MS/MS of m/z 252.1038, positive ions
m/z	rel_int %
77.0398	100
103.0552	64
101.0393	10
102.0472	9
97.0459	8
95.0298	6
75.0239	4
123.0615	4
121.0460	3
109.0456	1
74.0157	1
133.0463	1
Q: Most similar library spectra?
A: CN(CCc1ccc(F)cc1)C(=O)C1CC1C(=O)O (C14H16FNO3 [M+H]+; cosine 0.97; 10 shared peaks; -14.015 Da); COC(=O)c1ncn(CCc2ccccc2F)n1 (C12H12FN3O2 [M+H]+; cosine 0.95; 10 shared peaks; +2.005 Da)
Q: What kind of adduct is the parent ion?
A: [M+H]+
Q: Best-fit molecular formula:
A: C13H14FNO3
Q: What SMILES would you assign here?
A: O=C(O)C1CC1C(=O)NCCc1cccc(F)c1
Q: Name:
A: 2-{[2-(3-fluorophenyl)ethyl]carbamoyl}cyclopropane-1-carboxylic acid
Q: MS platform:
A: Bruker timsTOF Pro 2
Q: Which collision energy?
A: 60 eV
Q: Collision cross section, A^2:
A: 156.6
